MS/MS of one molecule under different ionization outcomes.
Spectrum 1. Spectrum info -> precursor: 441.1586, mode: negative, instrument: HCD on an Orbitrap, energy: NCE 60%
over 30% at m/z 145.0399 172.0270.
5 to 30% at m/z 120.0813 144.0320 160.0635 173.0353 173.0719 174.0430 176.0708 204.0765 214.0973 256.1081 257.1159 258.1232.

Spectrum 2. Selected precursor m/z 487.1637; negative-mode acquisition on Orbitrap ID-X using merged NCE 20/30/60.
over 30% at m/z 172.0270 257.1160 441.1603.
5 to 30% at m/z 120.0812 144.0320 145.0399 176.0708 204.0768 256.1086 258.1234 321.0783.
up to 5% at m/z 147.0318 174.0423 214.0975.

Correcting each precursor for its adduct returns 442.1659 from 441.1586 as [M-H]-, 442.1655 from 487.1637 as [M+HCOO]-.
FORMULA	C22H26N4O4S
FRAGMENTS	from the [M+HCOO]- precursor, 258.1234 C14H16N3O2-; 256.1086 C14H14N3O2-; 214.0975 C12H12N3O-; 204.0768 C10H10N3O2-; 120.0812 C8H10N-
SMILES	Cc1ccc(N(C)S(=O)(=O)c2cc(-c3[nH]ncc3C(=O)N3CCCCC3)oc2C)cc1
NAME	N,2-DIMETHYL-N-(4-METHYLPHENYL)-5-[4-(PIPERIDINE-1-CARBONYL)-1H-PYRAZOL-5-YL]FURAN-3-SULFONAMIDE
